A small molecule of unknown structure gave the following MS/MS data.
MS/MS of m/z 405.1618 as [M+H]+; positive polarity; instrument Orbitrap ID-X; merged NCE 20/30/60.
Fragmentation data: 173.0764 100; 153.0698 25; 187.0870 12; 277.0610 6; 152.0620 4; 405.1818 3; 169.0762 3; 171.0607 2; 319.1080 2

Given [M+H]+, one obtains M = 405.1618 - 1.0073 = 404.1545 Da.
77 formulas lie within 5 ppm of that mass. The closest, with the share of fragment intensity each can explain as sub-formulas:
C17H21FN8OS +0.5 ppm, 100%
C21H22F2N2O4 -0.6 ppm, 95%
C16H23ClF2N6O2 +1.5 ppm, 97%
C15H23F2N6O3P +2.0 ppm, 100%
C24H21FN2O3 +2.2 ppm, 100%
Coverage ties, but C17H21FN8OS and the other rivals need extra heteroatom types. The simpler C24H21FN2O3 is right (+2.2 ppm; RDBE 15).
Explaining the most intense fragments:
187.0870 C11H11N2O+, loss of C13H11FO2
173.0764 C12H10F+, loss of C12H12N2O3
153.0698 C12H9+, loss of C12H13FN2O3
152.0620 C12H8+, loss of C12H14FN2O3
Proposed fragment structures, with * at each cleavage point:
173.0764 *C(C)c1ccc(F)c2ccccc12
153.0698 *c1ccc(C(*)C)c2ccccc12
152.0620 *c1ccc(C(*)C)c2ccccc12
Confirmed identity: ONO-AE3-208, C24H21FN2O3, CC(C(=O)Nc1cc(C#N)ccc1CCCC(=O)O)c1ccc(F)c2ccccc12
Mirror-image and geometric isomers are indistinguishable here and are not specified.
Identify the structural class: Benzenoids / Naphthalenes
